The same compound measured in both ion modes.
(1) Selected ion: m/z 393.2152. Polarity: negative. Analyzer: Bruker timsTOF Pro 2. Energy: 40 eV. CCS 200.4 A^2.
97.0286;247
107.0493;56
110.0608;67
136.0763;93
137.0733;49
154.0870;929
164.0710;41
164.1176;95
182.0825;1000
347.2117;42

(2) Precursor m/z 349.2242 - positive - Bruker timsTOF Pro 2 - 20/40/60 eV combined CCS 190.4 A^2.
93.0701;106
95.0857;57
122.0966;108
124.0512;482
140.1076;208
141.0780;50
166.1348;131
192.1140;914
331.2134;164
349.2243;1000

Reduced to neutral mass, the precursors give 348.2170 from 393.2152 as [M+HCOO]-; 348.2169 from 349.2242 as [M+H]+.
Chemical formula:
C18H28N4O3
Exercise: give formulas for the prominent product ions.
from the [M+H]+ precursor, 331.2134 C18H27N4O2+; 192.1140 C10H14N3O+; 166.1348 C9H16N3+; 140.1076 C8H14NO+; 124.0512 C5H6N3O+
2D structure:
Cn1cc(NC(=O)NCC2CC3CC2C(O)C3O)c(C2CCCC2)n1
